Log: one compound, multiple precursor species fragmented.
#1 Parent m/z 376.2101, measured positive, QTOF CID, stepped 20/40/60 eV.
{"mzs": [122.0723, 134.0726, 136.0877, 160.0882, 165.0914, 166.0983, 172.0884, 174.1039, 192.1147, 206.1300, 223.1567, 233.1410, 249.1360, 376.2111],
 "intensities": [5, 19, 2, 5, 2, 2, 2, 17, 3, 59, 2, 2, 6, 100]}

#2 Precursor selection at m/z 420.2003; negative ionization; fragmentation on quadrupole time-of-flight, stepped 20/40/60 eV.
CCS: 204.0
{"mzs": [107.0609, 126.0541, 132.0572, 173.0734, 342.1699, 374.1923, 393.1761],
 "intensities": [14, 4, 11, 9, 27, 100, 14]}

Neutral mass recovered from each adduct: 375.2028 from 376.2101 as [M+H]+, 375.2021 from 420.2003 as [M+HCOO]-.
1. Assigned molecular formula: C17H25N7O3
2. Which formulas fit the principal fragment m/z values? from the [M+HCOO]- precursor, 374.1923 C17H24N7O3-; 342.1699 C16H20N7O2-; 173.0734 C10H9N2O-; 132.0572 C7H6N3-; 107.0609 C6H7N2-
3. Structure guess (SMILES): COCCn1cc(C(=O)NCC2CC(OC)CN2c2cc(C)ncn2)nn1
